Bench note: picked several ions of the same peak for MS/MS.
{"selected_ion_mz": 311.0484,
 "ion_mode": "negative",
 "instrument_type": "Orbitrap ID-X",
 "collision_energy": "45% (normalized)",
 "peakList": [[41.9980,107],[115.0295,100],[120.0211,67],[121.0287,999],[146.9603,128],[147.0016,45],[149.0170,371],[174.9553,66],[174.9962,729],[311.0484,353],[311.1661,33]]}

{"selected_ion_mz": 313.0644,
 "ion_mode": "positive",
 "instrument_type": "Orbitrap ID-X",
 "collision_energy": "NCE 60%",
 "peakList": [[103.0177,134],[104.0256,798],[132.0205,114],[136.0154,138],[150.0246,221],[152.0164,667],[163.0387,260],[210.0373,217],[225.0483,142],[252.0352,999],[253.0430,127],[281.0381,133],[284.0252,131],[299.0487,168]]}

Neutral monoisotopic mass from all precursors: 312.0557 from 311.0484 as [M-H]-; 312.0571 from 313.0644 as [M+H]+.
Composition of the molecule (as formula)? C16H12N2O3S
Determine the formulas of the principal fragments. from the [M+H]+ precursor, 299.0487 C15H11N2O3S+; 252.0352 C14H8N2OS+; 163.0387 C9H7O3+; 150.0246 C7H6N2S+; 104.0256 C7H4O+
Proposed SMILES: COC(=O)c1ccc(C(=O)Nc2ccc3scnc3c2)cc1
